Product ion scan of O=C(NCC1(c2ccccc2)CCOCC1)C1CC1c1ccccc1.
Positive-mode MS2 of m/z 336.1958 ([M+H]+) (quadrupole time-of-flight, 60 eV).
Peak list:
77.039 <48> (C6H5+)
91.054 <357> (C7H7+)
115.054 <448> (C9H7+)
117.070 <308> (C9H9+)
126.047 <42> (C10H6+)
127.055 <1000> (C10H7+)
129.069 <67> (C10H9+)
145.064 <30> (C10H9O+)
